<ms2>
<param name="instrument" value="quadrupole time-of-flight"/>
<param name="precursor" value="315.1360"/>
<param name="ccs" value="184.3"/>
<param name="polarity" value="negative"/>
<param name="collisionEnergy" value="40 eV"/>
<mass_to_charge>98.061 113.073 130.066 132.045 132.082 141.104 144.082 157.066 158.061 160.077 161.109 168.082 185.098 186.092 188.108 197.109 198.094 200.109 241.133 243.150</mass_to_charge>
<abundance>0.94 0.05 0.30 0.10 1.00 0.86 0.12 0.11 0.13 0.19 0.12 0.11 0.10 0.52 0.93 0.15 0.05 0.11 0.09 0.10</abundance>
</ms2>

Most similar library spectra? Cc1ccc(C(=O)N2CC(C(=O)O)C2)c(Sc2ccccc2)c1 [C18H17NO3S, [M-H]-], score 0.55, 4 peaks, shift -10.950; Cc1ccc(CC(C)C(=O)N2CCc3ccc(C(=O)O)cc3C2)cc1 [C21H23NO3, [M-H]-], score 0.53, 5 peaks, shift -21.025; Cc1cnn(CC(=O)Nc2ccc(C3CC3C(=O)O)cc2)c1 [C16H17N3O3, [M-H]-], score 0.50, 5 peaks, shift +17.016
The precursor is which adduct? [M-H]-
Monoisotopic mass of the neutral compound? 316.1423
Possible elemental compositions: C17H20N2O4 (+3.1 ppm), C15H17FN6O (-4.8 ppm), C14H24ClF3O2 (+5.0 ppm), C12H26F2N2OS2 (-6.9 ppm); 45 CHNOPSFCl formulas within 10 ppm
What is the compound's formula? C17H20N2O4
What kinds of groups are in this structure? carboxylic acid; amide; benzene ring; piperazine
Which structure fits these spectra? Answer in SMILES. N1(C(=O)C(=O)O)CCN(C(=O)C2(c3ccccc3)CCC2)CC1
Which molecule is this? 2-oxo-2-[4-(1-phenylcyclobutanecarbonyl)piperazin-1-yl]acetic acid
